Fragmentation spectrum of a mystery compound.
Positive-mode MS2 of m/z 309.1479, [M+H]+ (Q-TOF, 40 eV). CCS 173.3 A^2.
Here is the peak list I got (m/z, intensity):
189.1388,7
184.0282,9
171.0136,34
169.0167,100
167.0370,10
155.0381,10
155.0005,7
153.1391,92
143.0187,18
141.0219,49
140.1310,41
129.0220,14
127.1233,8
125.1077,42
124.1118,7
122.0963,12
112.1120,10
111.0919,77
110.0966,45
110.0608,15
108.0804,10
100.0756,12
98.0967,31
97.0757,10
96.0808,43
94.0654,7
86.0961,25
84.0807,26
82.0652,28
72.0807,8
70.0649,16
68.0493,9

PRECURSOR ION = C15H22ClN4O+
FRAGMENTS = 169.0167 C7H6ClN2O+; 153.1391 C9H17N2+; 141.0219 C6H6ClN2+; 111.0919 C6H11N2+; 110.0966 C7H12N+
FORMULA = C15H21ClN4O
SMILES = O=C(CN1CCCN(C2CC2)CC1)Nc1ccc(Cl)cn1
